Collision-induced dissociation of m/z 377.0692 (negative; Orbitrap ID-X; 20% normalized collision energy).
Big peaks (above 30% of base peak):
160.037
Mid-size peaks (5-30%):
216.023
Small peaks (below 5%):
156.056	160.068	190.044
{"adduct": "[M-H]-", "precursor_ion": "C17H12F3N4OS-", "formula": "C17H13F3N4OS", "rdbe": "12", "groups": "urea; benzene ring; thiophene; trifluoromethyl", "smiles": "O=C(NCc1nccnc1-c1ccsc1)Nc1ccc(C(F)(F)F)cc1"}
